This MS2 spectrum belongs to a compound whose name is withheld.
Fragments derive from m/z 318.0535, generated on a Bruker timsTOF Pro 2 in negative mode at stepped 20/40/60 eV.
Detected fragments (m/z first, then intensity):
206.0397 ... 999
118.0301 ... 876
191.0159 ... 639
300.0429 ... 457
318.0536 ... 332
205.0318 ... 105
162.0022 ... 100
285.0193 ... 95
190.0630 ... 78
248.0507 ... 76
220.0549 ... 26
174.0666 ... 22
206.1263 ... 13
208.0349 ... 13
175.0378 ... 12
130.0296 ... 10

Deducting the [M-H]- adduct from the precursor gives 318.0535 + 1.0073 = 319.0608 Da.
Against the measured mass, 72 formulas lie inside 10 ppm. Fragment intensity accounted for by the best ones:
C12H12F3N3O2S +1.7 ppm, 100%
C10H15ClN5O3P +2.1 ppm, 100%
C10H9N9O2S +2.5 ppm, 100%
C11H11F2N3O6 -2.6 ppm, 100%
Both C12H12F3N3O2S and C10H9N9O2S account for the product ions equally. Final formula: C12H12F3N3O2S (+1.7 ppm, RDBE 7).
Taking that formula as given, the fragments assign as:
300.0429 C12H9F3N3OS-, loss of water (H2O)
285.0193 C11H6F3N3OS-, loss of CH5O
248.0507 C11H10N3O2S-, loss of CHF3
206.0397 C9H8N3OS-, loss of C3H3F3O
The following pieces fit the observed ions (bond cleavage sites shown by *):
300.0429 *C(CSc1nnc(-c2ccc(OC)cc2)[nH]1)C(F)(F)F
285.0193 *Oc1ccc(-c2nnc(SCC(*)C(F)(F)F)[nH]2)cc1
248.0507 *C(O)CSc1nnc(-c2ccc(OC)cc2)[nH]1
206.0397 *Sc1nnc(-c2ccc(OC)cc2)[nH]1
Output: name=1,1,1-trifluoro-3-{[5-(4-methoxyphenyl)-4H-1,2,4-triazol-3-yl]sulfanyl}propan-2-ol; formula=C12H12F3N3O2S; smiles=COc1ccc(-c2nnc(SCC(O)C(F)(F)F)[nH]2)cc1
